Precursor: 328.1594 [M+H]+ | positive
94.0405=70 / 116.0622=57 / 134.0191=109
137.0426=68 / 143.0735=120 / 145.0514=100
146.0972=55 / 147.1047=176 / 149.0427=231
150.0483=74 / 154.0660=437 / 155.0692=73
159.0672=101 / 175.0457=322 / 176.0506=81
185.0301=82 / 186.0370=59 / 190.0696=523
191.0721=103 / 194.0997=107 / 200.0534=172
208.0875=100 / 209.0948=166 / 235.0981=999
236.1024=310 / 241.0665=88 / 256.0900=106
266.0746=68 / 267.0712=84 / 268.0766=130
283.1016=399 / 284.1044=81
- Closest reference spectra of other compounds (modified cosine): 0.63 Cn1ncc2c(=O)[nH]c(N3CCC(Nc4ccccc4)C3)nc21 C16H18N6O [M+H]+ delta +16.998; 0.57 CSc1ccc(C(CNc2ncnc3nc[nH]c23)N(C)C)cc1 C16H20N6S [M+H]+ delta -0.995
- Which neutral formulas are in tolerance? C17H21N5S (+1.1 ppm), C14H27F2NOS2 (+5.8 ppm), C19H19F2N3 (-7.9 ppm), C17H18FN5O (+7.9 ppm); 34 CHNOPSFCl formulas within 10 ppm
- Assigned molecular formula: C17H21N5S
- Ion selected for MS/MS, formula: C17H22N5S+
- Exercise: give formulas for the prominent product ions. 283.1016 C15H15N4S+; 235.0981 C14H11N4+; 190.0696 C11H12NS+
- Enter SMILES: CSc1ccc(C(CNc2ccnc3ccnn23)N(C)C)cc1
- MS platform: Bruker timsTOF Pro 2
- Collision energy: 40 eV
- Collision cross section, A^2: 179.7
